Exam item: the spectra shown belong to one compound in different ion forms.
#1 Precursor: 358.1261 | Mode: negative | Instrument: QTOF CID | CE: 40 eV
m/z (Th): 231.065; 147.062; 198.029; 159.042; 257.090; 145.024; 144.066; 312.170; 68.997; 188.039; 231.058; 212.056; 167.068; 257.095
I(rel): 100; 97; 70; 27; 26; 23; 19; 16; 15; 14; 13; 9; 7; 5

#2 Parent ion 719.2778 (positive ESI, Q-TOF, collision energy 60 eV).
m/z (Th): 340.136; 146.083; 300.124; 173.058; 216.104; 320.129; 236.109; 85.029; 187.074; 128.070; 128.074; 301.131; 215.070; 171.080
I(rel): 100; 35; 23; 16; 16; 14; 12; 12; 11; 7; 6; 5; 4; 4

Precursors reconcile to 359.1334 from 358.1261 as [M-H]-; 359.1353 from 719.2778 as [2M+H]+.
formula	C17H20F3NO4
fragments	from the [2M+H]+ precursor, 340.136 C17H20F2NO4+, 320.129 C17H19FNO4+, 173.058 C9H8F3+, 146.083 C6H12NO3+, 85.029 C4H5O2+
smiles	CC(CC(=O)N1CCOC(CC(=O)O)C1)c1ccccc1C(F)(F)F
